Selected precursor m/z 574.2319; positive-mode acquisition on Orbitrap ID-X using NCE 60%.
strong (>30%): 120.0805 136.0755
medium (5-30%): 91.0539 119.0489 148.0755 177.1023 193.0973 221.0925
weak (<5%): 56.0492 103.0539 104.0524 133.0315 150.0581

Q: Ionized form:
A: [M+H]+
Q: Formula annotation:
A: C27H35N5O7S
Q: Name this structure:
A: MET-enkephalin
Q: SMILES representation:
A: CSCCC(NC(=O)C(Cc1ccccc1)NC(=O)CNC(=O)CNC(=O)C(N)Cc1ccc(O)cc1)C(=O)O
